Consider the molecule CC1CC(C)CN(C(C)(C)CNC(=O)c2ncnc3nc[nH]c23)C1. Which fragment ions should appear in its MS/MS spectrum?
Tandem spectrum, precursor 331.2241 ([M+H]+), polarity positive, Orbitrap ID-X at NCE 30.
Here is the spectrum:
strong (>30%): 114.1277 218.1038
medium (5-30%): 154.1591 200.0932 331.2242
weak (<5%): 55.0543 168.1748 173.0823
